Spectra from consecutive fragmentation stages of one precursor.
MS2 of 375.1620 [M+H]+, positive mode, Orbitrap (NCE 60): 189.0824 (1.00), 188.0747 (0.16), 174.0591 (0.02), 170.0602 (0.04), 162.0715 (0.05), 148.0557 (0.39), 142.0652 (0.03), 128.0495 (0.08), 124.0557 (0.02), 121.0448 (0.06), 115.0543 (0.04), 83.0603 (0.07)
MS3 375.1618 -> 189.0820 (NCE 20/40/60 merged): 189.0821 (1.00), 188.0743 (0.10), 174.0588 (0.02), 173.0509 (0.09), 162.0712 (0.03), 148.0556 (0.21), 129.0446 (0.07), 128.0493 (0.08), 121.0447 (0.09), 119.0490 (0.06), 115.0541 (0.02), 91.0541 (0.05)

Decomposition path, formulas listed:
C22H20FN4O+ -(C11H10N2O)-> C11H10FN2+
Elemental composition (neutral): C22H19FN4O. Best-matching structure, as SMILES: Cn1ccnc1C(NC(=O)C1CC1c1ccc(C#N)cc1)c1ccccc1F.
